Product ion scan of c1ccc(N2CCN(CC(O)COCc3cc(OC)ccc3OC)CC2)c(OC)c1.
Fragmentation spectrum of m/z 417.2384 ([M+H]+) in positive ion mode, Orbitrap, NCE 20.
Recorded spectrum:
+++ (above 30% of base peak):
151.075 [C9H11O2+]	417.238 [C23H33N2O5+]
++ (5-30%):
154.086 [C8H12NO2+]	265.155 [C14H21N2O3+]	335.174 [C21H23N2O2+]
+ (below 5%):
159.104 [C11H13N+]	172.112	190.110 [C11H14N2O+]	194.081 [C10H12NO3+]
